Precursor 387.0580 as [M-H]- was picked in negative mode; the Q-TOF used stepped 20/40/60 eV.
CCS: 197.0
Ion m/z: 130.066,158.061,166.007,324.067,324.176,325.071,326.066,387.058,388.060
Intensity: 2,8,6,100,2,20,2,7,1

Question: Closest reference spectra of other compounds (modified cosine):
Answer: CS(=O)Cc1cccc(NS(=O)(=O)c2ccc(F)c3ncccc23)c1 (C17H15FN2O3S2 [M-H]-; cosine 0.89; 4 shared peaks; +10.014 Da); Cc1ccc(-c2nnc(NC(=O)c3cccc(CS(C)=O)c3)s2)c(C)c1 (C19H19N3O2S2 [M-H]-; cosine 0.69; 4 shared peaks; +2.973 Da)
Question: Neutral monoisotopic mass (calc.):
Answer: 388.0648
Question: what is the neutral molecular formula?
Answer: C19H17ClN2O3S
Question: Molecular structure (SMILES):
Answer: Cc1nc(-c2ccco2)ccc1C(=O)Nc1ccc(Cl)c(CS(C)=O)c1
